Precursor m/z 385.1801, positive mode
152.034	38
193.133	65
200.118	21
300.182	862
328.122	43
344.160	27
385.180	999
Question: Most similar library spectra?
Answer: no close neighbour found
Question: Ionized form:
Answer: [M+H]+
Question: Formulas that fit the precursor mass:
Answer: C11H25F5N6OS (-0.6 ppm), C19H24N6OS (-1.1 ppm), C20H25N4O2P (+3.4 ppm), C10H23F2N10O2P (+4.5 ppm); 46 CHNOPSFCl formulas within 5 ppm
Question: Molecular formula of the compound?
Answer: C19H24N6OS
Question: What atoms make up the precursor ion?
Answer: C19H25N6OS+
Question: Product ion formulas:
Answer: 328.122 C16H18N5OS+; 300.182 C16H22N5O+
Question: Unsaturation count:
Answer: 11
Question: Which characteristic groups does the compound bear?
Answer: amide; tertiary amine; pyrrolidine; thiazole; pyrimidine
Question: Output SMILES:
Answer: CN1CC(c2ccnc(N3CCCC3)n2)C2(C1)CN(C(=O)c1nccs1)C2
Question: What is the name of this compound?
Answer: 6-methyl-8-[2-(pyrrolidin-1-yl)pyrimidin-4-yl]-2-(1,3-thiazole-2-carbonyl)-2,6-diazaspiro[3.4]octane
Question: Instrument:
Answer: Orbitrap ID-X
Question: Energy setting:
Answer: 20% (normalized)
